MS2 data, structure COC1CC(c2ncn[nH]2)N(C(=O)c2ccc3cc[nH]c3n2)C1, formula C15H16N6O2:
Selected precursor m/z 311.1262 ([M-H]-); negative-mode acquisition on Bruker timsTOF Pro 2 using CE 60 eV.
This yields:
ions:
  93.021: 3
  94.041: 11
  106.041: 6
  107.048: 5
  108.057: 26
  115.030: 29
  116.038: 75
  117.046: 100
  118.043: 9
  133.053: 4
  134.036: 2
  135.067: 7
  142.041: 7
  167.094: 2
  171.044: 5
Collision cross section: 171.1
